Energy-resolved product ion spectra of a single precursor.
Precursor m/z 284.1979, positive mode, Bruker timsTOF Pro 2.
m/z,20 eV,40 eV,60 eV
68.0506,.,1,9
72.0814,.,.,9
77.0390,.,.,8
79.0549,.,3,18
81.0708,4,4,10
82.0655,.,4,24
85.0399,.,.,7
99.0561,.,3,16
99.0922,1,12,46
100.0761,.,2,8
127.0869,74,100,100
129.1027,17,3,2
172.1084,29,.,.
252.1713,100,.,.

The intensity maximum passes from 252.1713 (C13H22N3O2+) at low energy to 127.0869 (C6H11N2O+) at high energy.
adduct: [M+H]+
formula: C14H25N3O3
smiles: CCN1CCN(C(=O)NC(C)C2(OC)CCC2)CC1=O
